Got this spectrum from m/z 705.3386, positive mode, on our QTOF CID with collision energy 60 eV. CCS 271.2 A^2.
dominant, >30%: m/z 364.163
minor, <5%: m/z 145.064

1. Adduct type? [2M+Na]+
2. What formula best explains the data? C19H23N3O3
3. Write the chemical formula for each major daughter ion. 364.163 C19H23N3NaO3+
4. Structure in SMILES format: C(NC(=O)c1cccc2c1CCC2)(c1nc(C)no1)C1CCOCC1
